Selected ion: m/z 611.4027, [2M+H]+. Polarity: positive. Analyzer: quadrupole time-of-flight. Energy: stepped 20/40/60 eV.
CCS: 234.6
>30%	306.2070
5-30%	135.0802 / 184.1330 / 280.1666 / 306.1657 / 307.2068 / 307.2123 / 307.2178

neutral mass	305.1991
formula	C18H27NO3
rdbe	6
smiles	Cc1ccc(C)c(OCCN2CCCC(CC(=O)O)CC2)c1
name	2-{1-[2-(2,5-dimethylphenoxy)ethyl]azepan-4-yl}acetic acid
